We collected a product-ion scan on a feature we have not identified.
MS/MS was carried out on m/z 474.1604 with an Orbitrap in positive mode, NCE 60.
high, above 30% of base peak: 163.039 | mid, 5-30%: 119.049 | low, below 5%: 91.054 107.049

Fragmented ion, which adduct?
[M+NH4]+
What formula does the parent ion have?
C20H28NO12+
Best-fit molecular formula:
C20H24O12
Calculate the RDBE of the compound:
9
What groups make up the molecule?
alcohol, glycoside, benzene ring
Output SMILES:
O=c1ccc2ccc(OC3OC(COC4OCC(O)C(O)C4O)C(O)C(O)C3O)cc2o1
Which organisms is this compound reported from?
Stellera chamaejasme
